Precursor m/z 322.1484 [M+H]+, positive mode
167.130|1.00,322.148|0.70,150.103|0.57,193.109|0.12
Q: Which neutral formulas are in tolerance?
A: C13H22F2N3O2P (-2.0 ppm), C15H17F2N5O (+3.1 ppm), C12H24ClN5OS (+6.6 ppm), C10H17F6N5 (+7.2 ppm), C14H19N5O4 (-8.0 ppm); 30 CHNOPSFCl formulas within 10 ppm
Q: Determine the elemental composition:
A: C15H17F2N5O
Q: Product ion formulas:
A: 193.109 C9H13N4O+; 150.103 C8H12N3+
Q: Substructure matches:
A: urea, benzene ring, aryl fluoride
Q: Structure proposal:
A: CCc1nc2n(n1)CCCC2NC(=O)Nc1cccc(F)c1F
Q: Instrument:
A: Bruker timsTOF Pro 2
Q: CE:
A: 20 eV
Q: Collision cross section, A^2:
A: 172.6
